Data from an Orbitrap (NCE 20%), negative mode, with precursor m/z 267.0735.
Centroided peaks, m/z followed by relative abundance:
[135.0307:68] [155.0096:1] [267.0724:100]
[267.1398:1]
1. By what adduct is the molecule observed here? [M-H]-
2. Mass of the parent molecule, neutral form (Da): 268.0808
3. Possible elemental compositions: C10H12N4O5 (0.0 ppm), C16H10F2N2 (-1.6 ppm), C11H16N4S2 (-3.2 ppm); 15 CHNOPSFCl formulas within 5 ppm
4. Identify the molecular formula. C10H12N4O5
5. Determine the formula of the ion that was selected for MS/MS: C10H11N4O5-
6. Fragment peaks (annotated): 135.0307 C5H3N4O-
7. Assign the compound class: Nucleosides, nucleotides, and analogues > Purine nucleosides
8. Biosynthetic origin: Carbohydrates > Nucleosides > Purine nucleos(t)ides
9. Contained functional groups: alcohol; imidazole; pyrimidine
10. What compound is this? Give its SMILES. O=c1nc[nH]c2c1ncn2C1OC(CO)C(O)C1O
11. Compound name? inosine
12. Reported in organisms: Homo sapiens, Fritillaria thunbergii, Escherichia coli and 10 more
